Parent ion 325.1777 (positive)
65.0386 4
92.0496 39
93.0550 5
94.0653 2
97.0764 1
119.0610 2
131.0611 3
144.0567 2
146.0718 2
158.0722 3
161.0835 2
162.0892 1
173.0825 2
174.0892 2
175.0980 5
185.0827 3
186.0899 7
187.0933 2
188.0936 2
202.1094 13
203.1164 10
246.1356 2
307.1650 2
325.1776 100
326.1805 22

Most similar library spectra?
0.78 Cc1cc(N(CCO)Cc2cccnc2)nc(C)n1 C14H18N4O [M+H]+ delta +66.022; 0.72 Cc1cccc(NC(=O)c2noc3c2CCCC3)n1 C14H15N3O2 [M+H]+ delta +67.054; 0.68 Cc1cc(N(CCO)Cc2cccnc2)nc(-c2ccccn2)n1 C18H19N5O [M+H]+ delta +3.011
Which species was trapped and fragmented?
[M+H]+
Which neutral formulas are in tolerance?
C17H20N6O (+1.7 ppm), C19H26F2S (-5.9 ppm), C14H26F2N2O2S (+6.5 ppm), C14H30ClN2O2P (-9.0 ppm), C16H27F3OS (-9.4 ppm); 34 CHNOPSFCl formulas within 10 ppm
Candidate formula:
C17H20N6O
Annotate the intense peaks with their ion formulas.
202.1094 C10H12N5+, 185.0827 C10H9N4+, 175.0980 C9H11N4+, 92.0496 C6H6N+
Predicted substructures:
alcohol, pyridine, pyrazole
What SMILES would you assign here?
Cc1cc(C)n(-c2cncc(N(CCO)Cc3cccnc3)n2)n1
Instrument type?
Bruker timsTOF Pro 2
Which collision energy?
stepped 20/40/60 eV
CCS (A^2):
173.6
